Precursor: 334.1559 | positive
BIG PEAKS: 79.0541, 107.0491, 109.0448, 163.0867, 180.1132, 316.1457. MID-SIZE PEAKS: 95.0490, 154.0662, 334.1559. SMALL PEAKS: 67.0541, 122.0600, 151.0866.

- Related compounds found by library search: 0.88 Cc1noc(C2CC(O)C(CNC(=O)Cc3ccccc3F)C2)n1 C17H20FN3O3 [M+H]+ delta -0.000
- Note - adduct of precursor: [M+H]+
- What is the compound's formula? C17H20FN3O3
- For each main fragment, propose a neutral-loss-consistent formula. 316.1457 C17H19FN3O2+; 180.1132 C9H14N3O+; 109.0448 C7H6F+
- Which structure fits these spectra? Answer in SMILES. Cc1noc(C2CC(O)C(CNC(=O)Cc3ccc(F)cc3)C2)n1
- MS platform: Orbitrap ID-X
- Collision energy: stepped or merged NCE 15/20/60
